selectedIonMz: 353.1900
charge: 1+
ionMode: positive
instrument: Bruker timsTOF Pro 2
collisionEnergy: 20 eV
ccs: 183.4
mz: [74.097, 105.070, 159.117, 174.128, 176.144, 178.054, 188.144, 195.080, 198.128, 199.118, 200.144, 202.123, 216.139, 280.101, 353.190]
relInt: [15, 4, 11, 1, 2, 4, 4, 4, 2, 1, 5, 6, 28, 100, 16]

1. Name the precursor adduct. [M+H]+
2. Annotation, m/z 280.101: C14H18NO3S+
3. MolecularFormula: C18H28N2O3S
4. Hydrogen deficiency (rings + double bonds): 6
5. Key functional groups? amide, sulfonamide, benzene ring, pyrrolidine
6. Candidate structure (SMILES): CCN(CC)S(=O)(=O)CC(=O)N1CCCC1Cc1ccc(C)cc1
